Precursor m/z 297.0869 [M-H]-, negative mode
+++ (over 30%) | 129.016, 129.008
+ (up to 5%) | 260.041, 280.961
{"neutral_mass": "298.0929", "candidate_formulas": "C9H19FN4O2S2 (+2.8 ppm), C14H13F3N2O2 (+4.2 ppm), C14H19O5P (-9.5 ppm); 47 CHNOPSFCl formulas within 10 ppm", "formula": "C14H13F3N2O2", "rdbe": "8", "smiles": "OC(CNc1cccc(F)n1)COc1ccc(F)c(F)c1", "instrument": "Bruker timsTOF Pro 2", "collision_energy": "40 eV", "ccs": "173.6"}
